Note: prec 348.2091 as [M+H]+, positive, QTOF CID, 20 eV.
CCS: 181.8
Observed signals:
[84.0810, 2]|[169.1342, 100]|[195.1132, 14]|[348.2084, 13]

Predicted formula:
C19H26FN3O2
Which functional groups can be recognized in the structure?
lactam, urea, benzene ring, piperidine, aryl fluoride
SMILES:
CC(Cc1ccccc1F)NC(=O)N1CCCC(N2CCCC2=O)C1
